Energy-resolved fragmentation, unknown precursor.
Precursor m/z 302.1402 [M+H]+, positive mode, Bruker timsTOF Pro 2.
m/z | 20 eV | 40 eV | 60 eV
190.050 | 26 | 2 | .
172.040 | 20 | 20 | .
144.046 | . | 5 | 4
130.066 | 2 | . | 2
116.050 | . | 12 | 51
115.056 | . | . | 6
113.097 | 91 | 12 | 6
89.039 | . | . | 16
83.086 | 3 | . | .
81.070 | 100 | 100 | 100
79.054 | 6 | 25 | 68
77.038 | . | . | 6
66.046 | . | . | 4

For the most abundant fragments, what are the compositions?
190.050 C10H8NO3+; 172.040 C10H6NO2+; 116.050 C8H6N+; 113.097 C7H13O+; 89.039 C7H5+; 81.070 C6H9+; 79.054 C6H7+
From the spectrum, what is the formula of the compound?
C17H19NO4
Canonical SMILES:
COC1CCCCC1OC(=O)c1coc(-c2ccccc2)n1
